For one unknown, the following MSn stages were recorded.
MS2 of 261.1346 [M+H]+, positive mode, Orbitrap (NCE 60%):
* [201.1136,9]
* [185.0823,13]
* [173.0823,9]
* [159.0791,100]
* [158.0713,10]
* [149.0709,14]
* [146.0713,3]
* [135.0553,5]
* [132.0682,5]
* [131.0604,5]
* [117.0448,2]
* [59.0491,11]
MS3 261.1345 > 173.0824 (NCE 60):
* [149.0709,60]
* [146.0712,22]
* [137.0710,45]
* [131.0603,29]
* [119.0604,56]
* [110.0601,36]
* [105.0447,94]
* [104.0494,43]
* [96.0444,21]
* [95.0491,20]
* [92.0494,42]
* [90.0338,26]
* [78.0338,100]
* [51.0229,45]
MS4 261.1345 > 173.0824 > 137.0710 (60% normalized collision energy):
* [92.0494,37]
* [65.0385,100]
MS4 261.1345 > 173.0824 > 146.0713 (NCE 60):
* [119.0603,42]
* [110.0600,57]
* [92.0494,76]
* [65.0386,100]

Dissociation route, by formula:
C13H17N4O2+ -(C4H8O2)-> C9H9N4+ -(CHN)-> C8H8N3+
1. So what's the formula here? C13H16N4O2
2. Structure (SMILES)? c1c(CNC(=O)C(C)OC)ccnc1-n1ccnc1
